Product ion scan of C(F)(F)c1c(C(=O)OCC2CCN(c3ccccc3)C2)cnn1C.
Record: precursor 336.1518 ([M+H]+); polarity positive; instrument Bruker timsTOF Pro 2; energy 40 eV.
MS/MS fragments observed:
mz,intensity
104.0499,20
106.0656,24
118.0656,10
132.0815,30
145.0890,13
158.0972,19
159.0373,100
160.1129,58
